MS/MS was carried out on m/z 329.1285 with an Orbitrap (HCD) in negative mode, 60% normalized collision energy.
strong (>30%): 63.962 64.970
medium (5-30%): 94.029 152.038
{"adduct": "[M-H]-", "neutral_mass": "330.1362", "formula": "C13H22N4O4S", "smiles": "CCOCCNS(=O)(=O)c1cccc(N(C)CC(=O)NC)n1"}
